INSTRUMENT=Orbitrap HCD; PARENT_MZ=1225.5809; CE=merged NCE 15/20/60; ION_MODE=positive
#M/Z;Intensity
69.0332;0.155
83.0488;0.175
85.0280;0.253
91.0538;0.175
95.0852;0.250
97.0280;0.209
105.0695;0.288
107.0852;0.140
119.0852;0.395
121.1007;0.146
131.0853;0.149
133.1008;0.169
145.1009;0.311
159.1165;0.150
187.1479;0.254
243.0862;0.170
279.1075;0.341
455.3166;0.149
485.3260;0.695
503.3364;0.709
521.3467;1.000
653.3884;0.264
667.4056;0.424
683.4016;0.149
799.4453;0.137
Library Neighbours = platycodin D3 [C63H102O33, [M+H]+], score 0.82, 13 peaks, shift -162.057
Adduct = [M+H]+
Neutral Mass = 1224.5775
Formula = C57H92O28
Fragments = 667.4056 C36H59O11+, 653.3884 C35H57O11+, 279.1075 C11H19O8+
Groups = ester; alcohol; glycoside
Smiles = OCC1(O)COC(OC2C(O)COC(OC3C(C)OC(OC4C(OC(=O)C56CCC(C)(C)CC5C5=CCC7C8(C)CC(O)C(OC9OC(CO)C(O)C(O)C9O)C(CO)(CO)C8CCC7(C)C5(C)CC6O)OCC(O)C4O)C(O)C3O)C2O)C1O
Name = Platycodin D
Reported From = Platycodon grandiflorus
